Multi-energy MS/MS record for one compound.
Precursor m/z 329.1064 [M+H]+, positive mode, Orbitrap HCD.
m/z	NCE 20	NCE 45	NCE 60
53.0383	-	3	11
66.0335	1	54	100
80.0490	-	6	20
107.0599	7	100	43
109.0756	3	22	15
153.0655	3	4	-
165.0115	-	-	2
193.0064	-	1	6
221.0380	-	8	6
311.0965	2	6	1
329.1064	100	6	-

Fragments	109.0756 C6H9N2+; 107.0599 C6H7N2+
Formula	C16H16N4O2S
Smiles	CCOc1ccc2nc(NC(=O)c3ncnc(C)c3C)sc2c1
